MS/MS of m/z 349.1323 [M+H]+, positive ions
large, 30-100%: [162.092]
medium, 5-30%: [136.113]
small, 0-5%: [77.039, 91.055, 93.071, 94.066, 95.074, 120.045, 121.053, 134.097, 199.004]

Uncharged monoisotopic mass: 348.1241
Candidate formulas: C14H14F2N8O (-2.4 ppm), C18H21ClN2O3 (+2.7 ppm), C11H23F3N4OS2 (-4.4 ppm), C14H25ClF3O2P (+5.0 ppm); 90 CHNOPSFCl formulas within 10 ppm
What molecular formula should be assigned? C18H21ClN2O3
Which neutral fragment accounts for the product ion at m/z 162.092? C8H10ClNO2
Write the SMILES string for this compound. COc1cc(NC(=O)c2cc(C)n(C3CC3)c2C)c(OC)cc1Cl
Instrument: Bruker timsTOF Pro 2
Which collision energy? 40 eV
Collision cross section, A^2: 186.6
